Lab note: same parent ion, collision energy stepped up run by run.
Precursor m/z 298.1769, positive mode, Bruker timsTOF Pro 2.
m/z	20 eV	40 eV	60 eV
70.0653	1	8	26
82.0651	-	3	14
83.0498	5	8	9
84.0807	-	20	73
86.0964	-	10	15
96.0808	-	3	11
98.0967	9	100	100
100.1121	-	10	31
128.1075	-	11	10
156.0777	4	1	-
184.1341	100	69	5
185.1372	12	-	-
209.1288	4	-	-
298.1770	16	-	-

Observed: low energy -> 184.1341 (C10H18NO2+) base peak; high energy -> 98.0967 (C6H12N+) base peak.
- So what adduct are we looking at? [M+H]+
- Annotated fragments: 184.1341 C10H18NO2+, 128.1075 C7H14NO+, 100.1121 C6H14N+, 98.0967 C6H12N+, 96.0808 C6H10N+, 86.0964 C5H12N+, 84.0807 C5H10N+, 82.0651 C5H8N+
- Deduce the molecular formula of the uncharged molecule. C14H23N3O4
- SMILES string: COCc1nc(CN2CC(C)(C)OC3(CCOC3)C2)no1
